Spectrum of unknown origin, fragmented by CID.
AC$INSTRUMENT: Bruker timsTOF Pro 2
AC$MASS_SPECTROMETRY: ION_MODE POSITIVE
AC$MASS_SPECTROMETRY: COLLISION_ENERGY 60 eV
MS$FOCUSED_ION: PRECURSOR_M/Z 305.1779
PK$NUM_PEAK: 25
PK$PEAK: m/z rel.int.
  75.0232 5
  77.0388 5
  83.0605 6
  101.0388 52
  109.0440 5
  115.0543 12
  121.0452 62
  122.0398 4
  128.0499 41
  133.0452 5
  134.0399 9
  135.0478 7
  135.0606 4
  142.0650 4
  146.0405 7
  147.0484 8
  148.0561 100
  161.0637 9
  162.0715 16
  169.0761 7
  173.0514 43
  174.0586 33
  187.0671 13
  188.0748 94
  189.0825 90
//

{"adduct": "[M+H]+", "formula": "C16H21FN4O", "smiles": "CC(C)CNC(=O)NC(c1cccc(F)c1)c1nccn1C"}
